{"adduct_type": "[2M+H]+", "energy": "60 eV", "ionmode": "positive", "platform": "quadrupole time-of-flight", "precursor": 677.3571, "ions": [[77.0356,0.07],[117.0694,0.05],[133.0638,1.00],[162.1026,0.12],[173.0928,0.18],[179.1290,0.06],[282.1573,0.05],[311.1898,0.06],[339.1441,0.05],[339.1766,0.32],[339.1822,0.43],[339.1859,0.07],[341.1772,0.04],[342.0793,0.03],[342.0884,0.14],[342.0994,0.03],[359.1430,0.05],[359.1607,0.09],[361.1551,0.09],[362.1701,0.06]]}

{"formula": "C19H22N4O2", "groups": "amide, benzene ring", "smiles": "O=C(NCc1nnc(C2CC2)n1C1CC1)C1OCCc2ccccc21"}
